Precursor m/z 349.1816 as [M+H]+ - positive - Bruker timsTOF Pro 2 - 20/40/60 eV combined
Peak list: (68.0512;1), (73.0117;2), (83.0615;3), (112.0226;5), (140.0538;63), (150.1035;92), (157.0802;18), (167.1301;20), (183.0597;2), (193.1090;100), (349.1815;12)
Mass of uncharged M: 348.1732
What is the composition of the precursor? C16H25N6OS+
Which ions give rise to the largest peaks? 193.1090 C9H13N4O+, 150.1035 C8H12N3+, 140.0538 C7H10NS+
Label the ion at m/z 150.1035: C8H12N3+
Loss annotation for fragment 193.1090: C7H12N2S
Predicted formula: C16H24N6OS
What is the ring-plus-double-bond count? 8
Which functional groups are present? urea; thiazole
SMILES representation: CCc1nc2n(n1)CCCC2NC(=O)NC(CC)c1ncc(C)s1
